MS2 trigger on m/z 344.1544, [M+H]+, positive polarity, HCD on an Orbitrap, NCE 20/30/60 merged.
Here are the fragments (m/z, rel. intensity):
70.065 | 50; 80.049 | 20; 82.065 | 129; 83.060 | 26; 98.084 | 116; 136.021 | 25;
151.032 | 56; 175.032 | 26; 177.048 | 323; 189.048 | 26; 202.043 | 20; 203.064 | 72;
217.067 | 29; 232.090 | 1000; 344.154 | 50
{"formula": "C17H21N5OS", "smiles": "c1(C(C)C)noc(CN2CCN(c3nsc4ccccc34)CC2)n1"}
